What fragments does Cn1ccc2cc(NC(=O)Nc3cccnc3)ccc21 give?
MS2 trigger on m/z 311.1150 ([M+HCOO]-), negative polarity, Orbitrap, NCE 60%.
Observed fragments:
1) 44.998[20]
2) 93.045[100]
3) 130.053[15]
